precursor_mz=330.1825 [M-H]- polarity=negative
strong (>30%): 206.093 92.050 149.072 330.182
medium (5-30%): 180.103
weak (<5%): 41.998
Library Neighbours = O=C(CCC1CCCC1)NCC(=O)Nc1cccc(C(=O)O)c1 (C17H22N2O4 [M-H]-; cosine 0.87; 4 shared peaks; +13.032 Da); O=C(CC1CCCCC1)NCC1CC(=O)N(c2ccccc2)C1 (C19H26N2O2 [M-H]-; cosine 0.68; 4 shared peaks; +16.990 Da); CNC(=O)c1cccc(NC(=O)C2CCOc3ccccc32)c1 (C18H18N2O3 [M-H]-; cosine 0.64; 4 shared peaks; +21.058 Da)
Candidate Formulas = C18H25N3O3 (+0.6 ppm), C11H25N9OS (-1.5 ppm), C15H26FN3O4 (-2.9 ppm); 14 CHNOPSFCl formulas within 5 ppm
Formula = C18H25N3O3
Fragments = 206.093 C10H12N3O2-; 180.103 C10H14NO2-; 149.072 C8H9N2O-; 92.050 C6H6N-; 41.998 CNO-
Groups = amide, benzene ring
Smiles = CNC(=O)c1ccc(NC(=O)CNC(=O)CCC2CCCC2)cc1
Instrument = Orbitrap ID-X
Collision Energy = stepped or merged NCE 20/30/60
